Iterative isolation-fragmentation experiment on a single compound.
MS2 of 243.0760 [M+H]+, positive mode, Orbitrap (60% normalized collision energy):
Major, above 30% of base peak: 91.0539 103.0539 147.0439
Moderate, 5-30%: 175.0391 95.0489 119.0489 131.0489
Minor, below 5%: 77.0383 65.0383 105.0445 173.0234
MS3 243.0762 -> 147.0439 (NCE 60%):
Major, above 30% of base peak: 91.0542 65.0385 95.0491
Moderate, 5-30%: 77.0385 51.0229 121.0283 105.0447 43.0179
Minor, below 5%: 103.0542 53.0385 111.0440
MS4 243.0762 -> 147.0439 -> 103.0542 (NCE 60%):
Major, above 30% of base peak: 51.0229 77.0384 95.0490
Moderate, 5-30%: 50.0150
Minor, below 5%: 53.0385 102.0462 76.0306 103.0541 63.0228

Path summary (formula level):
C13H11N2O3+ -(C4H4N2O)-> C9H7O2+ -(CO2)-> C8H7+
- Top-ranked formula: C13H10N2O3
- Structure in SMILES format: O=C(O)c1oc2ccccc2c1Cn1cccn1
